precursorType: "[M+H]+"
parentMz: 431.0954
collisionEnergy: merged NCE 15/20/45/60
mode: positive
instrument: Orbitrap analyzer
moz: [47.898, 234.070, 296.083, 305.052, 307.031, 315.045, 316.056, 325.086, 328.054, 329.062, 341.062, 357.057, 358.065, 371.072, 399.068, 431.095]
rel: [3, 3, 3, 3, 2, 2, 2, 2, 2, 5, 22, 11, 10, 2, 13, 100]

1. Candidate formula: C20H19ClN4O3S
2. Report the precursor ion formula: C20H20ClN4O3S+
3. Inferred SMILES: COC(=O)CC1N=C(c2ccc(Cl)cc2)c2c(sc(CO)c2C)-n2c(C)nnc21
